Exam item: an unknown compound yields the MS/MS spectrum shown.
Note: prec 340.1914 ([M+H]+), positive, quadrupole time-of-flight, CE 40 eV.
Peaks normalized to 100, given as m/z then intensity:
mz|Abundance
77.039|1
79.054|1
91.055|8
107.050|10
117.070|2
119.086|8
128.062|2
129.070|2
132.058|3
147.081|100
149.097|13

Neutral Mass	339.1834
Diagnostic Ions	107.050 = hydroxybenzyl; 91.055 = benzyl/tropylium
Formula	C21H25NO3
Rdbe	10
Groups	amide; benzene ring
Smiles	CCCOc1cccc(CC(=O)NCCc2ccc3c(c2)CCO3)c1
Name	N-[2-(2,3-dihydro-1-benzofuran-5-yl)ethyl]-2-(3-propoxyphenyl)acetamide
